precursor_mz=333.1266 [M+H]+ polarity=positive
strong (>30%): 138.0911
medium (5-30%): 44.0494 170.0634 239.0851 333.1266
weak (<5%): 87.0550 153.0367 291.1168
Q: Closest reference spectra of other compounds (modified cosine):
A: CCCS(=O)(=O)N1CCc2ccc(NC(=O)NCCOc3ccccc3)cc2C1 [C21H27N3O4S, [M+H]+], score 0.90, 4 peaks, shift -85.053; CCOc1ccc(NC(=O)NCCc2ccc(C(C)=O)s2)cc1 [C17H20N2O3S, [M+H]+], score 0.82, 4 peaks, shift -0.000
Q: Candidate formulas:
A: C17H20N2O3S (-0.4 ppm), C12H23F2O6P (-2.1 ppm), C25H16O (-2.4 ppm), C10H23ClFN4O3P (+3.9 ppm); 37 CHNOPSFCl formulas within 5 ppm
Q: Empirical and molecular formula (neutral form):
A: C17H20N2O3S
Q: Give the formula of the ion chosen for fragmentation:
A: C17H21N2O3S+
Q: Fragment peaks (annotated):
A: 239.0851 C11H15N2O2S+; 138.0911 C8H12NO+; 44.0494 C2H6N+
Q: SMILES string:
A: O(CCNC(=O)NCCc1ccc(C(C)=O)s1)c1ccccc1
Q: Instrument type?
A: Orbitrap ID-X
Q: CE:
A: 15% (normalized)
